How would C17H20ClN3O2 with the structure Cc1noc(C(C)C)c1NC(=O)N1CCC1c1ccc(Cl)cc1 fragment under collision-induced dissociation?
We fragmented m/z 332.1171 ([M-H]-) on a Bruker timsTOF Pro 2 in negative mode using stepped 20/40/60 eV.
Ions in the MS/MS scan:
mz,intensity,formula
111.001,450,C6H4Cl-
123.057,333,C6H7N2O-
126.056,999,
138.080,289,
153.066,376,C7H9N2O2-
166.044,125,C9H9ClN-
166.074,664,
332.116,270,C17H19ClN3O2-
CCS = 183.3
